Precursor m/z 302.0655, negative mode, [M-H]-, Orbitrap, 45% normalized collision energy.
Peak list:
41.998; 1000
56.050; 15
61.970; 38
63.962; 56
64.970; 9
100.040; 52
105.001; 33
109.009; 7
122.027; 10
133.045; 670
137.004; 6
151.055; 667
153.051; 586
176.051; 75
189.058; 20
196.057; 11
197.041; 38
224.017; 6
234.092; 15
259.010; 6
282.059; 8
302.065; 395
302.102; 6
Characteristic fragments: 41.998 = cyanate. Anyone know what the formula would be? C13H15F2NO3S. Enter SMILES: CCCS(=O)(=O)NC(=O)c1cc(C2CC2)c(F)cc1F. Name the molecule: 5-Cyclopropyl-2,4-difluoro-N-(propylsulfonyl)benzamide.
